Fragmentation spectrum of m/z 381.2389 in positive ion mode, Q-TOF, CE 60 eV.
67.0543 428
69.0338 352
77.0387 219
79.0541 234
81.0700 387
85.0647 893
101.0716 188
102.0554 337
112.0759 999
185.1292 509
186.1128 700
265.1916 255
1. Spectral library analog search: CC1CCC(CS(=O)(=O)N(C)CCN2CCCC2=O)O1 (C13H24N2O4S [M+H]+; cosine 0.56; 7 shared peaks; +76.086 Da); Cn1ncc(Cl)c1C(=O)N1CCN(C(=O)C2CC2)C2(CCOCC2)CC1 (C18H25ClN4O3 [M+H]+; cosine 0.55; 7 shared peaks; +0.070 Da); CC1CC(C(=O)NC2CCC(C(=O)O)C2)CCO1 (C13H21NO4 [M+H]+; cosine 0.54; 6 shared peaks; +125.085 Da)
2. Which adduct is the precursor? [M+H]+
3. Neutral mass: 380.2311
4. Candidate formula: C20H32N2O5
5. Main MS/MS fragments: 186.1128 C9H16NO3+, 112.0759 C6H10NO+, 85.0647 C5H9O+
6. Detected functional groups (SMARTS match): amide
7. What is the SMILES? O=C(COCC1CCCO1)N1CCN(C(=O)C2CC2)C2(CCOCC2)CC1
